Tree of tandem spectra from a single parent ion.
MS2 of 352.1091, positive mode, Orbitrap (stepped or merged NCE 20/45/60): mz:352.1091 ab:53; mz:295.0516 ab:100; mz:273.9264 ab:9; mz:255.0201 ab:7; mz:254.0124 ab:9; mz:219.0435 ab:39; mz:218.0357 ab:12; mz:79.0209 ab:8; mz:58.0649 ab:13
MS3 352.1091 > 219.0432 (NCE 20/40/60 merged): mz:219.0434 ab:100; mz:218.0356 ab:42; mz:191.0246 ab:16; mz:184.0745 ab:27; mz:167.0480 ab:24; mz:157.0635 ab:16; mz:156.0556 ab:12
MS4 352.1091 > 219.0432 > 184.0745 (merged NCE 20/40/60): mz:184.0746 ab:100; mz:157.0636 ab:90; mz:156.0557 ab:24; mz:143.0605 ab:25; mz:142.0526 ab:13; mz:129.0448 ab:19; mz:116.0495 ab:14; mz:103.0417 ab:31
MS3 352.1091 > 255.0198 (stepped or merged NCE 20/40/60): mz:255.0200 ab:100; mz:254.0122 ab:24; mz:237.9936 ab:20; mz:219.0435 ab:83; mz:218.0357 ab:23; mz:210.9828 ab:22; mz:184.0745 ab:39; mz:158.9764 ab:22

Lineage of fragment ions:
C16H20Cl2N5+ -(C6H12ClN)-> C10H8ClN4+ -(Cl)-> C10H8N4+
C16H20Cl2N5+ -(C6H11N)-> C10H9Cl2N4+
How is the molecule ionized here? [M+H]+
Elemental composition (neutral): C16H19Cl2N5
Tentative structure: c1(-c2cccc(Cl)c2Cl)cnc(N2CC(C)NC(C)C2)nc1N
